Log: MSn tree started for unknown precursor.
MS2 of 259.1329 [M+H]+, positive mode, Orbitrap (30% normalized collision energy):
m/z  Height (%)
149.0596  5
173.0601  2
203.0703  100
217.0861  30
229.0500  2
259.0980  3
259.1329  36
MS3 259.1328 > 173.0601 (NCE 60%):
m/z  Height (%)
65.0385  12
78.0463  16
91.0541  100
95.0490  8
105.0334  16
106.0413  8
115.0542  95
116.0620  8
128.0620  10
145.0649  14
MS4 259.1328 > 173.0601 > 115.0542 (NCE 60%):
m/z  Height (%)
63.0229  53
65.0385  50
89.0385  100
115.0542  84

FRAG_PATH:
C16H19O3+ -(C5H10O)-> C11H9O2+ -(C2H2O2)-> C9H7+
1. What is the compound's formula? C16H18O3
2. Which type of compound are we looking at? 1-benzopyrans
3. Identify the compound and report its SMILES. C=CC(C)(C)c1c(OC)oc2cccc(C)c2c1=O
